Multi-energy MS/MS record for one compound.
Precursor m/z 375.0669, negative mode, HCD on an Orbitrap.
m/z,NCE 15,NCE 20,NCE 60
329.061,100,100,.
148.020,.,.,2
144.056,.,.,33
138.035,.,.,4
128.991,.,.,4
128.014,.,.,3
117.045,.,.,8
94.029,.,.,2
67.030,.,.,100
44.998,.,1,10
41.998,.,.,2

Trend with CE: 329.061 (C16H11ClFN4O-) dominant early, 67.030 (C3H3N2-) dominant late.
1. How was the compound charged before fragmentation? [M+HCOO]-
2. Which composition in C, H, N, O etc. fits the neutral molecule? C16H12ClFN4O
3. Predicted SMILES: n1cccn1-c1ccc(C(=O)NCc2ccc(F)c(Cl)c2)cn1
